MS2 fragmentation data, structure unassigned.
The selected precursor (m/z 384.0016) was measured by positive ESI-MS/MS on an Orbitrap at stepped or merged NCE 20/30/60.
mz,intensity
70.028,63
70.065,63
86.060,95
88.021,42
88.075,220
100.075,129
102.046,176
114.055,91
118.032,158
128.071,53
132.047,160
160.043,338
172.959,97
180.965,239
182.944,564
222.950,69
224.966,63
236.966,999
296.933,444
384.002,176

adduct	[M+H]+
neutral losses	C4H9NO (morpholine) to 296.933
formula	C14H14BrN3O3S
smiles	O=C(CSc1nnc(-c2cccc(Br)c2)o1)N1CCOCC1
name	4-({[5-(3-bromophenyl)-1,3,4-oxadiazol-2-yl]sulfanyl}acetyl)morpholine
